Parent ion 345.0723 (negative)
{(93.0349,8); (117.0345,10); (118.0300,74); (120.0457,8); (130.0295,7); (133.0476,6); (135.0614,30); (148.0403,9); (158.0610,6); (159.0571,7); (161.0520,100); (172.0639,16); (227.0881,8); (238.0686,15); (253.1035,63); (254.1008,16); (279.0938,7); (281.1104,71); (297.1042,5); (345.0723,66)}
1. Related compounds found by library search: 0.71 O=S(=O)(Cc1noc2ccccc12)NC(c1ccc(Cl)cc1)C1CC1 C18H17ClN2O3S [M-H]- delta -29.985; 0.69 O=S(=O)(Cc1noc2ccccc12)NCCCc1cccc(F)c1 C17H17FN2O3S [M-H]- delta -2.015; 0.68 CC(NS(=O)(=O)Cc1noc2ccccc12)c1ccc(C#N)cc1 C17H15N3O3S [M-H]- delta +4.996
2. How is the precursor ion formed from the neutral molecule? [M-H]-
3. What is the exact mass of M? 346.0787
4. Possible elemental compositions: C17H15FN2O3S (+2.4 ppm), C15H12F2N6S (-4.8 ppm), C16H18Cl2F2N2 (-5.6 ppm), C7H16F5N4O4P (-9.7 ppm); 111 CHNOPSFCl formulas within 10 ppm
5. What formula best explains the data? C17H15FN2O3S
6. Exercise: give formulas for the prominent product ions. 135.0614 C9H8F-; 133.0476 C9H6F-; 130.0295 C8H4NO-; 120.0457 C7H6NO-; 118.0300 C7H4NO-; 117.0345 C8H5O-
7. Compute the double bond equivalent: 11
8. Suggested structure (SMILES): c1cc(F)ccc1C1CC1NS(=O)(=O)Cc1noc2ccccc12
9. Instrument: Bruker timsTOF Pro 2
10. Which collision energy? 20 eV
11. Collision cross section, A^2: 176.2
